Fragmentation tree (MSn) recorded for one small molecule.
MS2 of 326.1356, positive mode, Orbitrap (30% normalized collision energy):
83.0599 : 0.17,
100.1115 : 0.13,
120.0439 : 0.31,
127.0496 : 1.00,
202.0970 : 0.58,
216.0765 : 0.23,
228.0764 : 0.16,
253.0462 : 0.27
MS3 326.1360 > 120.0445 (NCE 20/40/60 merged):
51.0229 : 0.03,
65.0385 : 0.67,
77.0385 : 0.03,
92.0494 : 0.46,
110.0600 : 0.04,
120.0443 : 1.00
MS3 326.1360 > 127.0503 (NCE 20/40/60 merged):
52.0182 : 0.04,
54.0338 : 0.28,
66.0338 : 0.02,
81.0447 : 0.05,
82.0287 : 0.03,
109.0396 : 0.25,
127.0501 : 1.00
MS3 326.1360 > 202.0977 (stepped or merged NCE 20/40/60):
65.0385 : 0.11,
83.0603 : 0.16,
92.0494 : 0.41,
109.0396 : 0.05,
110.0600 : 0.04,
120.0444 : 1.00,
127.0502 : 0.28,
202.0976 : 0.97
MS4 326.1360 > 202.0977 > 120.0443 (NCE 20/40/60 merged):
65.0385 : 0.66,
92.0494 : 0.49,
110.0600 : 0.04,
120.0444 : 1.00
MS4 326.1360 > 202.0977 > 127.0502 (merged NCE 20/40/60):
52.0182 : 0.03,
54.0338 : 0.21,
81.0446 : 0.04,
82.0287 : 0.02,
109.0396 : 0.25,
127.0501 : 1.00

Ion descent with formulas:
C15H16N7O2+ -(C8H10N6O)-> C7H6NO+
C15H16N7O2+ -(C4H4N4O)-> C11H12N3O+ -(C4H6N2)-> C7H6NO+
1. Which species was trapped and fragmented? [M+H]+
2. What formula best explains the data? C15H15N7O2
3. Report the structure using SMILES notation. Cn1ccnc1C(=O)c1ccc(NC(=O)CCn2cnnn2)cc1
